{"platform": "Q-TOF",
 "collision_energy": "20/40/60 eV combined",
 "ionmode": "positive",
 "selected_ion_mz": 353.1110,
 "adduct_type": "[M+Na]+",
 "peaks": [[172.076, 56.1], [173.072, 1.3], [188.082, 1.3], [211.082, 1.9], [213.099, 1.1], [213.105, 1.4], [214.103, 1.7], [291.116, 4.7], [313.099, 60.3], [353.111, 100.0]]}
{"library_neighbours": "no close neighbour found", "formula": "C15H20F2N2O2S", "fragments": "313.099 C15H18N2NaO2S+, 291.116 C15H19N2O2S+, 172.076 C11H10NO+", "smiles": "CSC(C)C(=O)NC1CCN(c2ccccc2OC(F)F)C1"}
